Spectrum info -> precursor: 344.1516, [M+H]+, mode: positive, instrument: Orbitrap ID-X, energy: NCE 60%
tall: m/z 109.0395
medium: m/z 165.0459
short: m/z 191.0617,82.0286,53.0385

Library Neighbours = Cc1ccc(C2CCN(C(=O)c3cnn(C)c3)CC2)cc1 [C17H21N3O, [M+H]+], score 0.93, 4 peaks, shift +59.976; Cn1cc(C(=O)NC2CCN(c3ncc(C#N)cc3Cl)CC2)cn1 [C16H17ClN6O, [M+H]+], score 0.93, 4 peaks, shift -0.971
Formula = C17H18FN5O2
Fragments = 165.0459 C8H6FN2O+, 109.0395 C5H5N2O+
Smiles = Cn1cc(C(=O)NC2CCN(c3nc4c(F)cccc4o3)CC2)cn1
Name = N-[1-(4-fluoro-1,3-benzoxazol-2-yl)piperidin-4-yl]-1-methyl-1H-pyrazole-4-carboxamide
